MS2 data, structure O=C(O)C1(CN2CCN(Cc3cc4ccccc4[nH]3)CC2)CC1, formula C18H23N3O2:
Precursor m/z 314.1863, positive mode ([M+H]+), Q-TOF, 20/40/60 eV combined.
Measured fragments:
| mz | RelativeIntensity |
| :--- | :--- |
| 77.0391 | 3 |
| 99.0921 | 4 |
| 103.0547 | 6 |
| 130.0655 | 100 |
| 185.1287 | 22 |
